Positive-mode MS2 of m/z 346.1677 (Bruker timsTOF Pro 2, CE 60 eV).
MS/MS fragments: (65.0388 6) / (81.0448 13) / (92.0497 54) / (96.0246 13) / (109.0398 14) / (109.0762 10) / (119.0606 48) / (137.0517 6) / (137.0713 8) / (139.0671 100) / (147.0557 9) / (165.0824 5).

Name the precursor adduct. [M+H]+. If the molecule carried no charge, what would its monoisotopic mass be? 345.1601. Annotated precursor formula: C17H21FN5O2+. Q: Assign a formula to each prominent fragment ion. 139.0671 C7H8FN2+, 119.0606 C7H7N2+, 109.0398 C5H5N2O+, 96.0246 C5H3FN+, 92.0497 C6H6N+. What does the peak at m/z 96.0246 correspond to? C5H3FN+. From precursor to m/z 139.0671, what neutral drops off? C10H13N3O2. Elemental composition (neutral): C17H20FN5O2. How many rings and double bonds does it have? 10. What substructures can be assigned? amide, aniline nitrogen, pyridine, piperazine, pyrazole, aryl fluoride. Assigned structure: O=C(c1c[nH]nc1C1CCOC1)N1CCN(c2ccc(F)cn2)CC1.
